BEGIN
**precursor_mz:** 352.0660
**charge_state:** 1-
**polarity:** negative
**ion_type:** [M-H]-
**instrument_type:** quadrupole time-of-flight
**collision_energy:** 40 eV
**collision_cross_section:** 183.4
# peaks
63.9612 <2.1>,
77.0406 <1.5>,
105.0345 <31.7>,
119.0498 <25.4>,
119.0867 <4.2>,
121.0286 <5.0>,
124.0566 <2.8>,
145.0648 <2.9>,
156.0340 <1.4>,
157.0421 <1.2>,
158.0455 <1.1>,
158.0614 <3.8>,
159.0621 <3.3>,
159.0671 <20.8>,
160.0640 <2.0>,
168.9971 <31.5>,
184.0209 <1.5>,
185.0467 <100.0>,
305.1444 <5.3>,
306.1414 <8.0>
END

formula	C16H16FNO5S
rdbe	9
smiles	COc1ccc(CC(=O)O)cc1S(=O)(=O)N(C)c1ccc(F)cc1
